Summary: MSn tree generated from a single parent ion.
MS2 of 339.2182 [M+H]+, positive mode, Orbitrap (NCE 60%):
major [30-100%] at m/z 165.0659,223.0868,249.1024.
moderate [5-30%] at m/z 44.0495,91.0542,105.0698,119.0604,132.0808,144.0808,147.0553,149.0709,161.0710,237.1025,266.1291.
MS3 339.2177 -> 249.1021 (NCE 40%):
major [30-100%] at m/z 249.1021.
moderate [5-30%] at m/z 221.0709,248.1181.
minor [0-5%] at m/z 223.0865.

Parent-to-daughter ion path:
C20H27N4O+ -(C4H14N2)-> C16H13N2O+
FORMULA	C20H26N4O
NAME	N,N-DIETHYL-2-(3-PHENYLPIPERAZIN-1-YL)PYRIDINE-3-CARBOXAMIDE
SMILES	C1(c2ccccc2)CN(c2ncccc2C(=O)N(CC)CC)CCN1
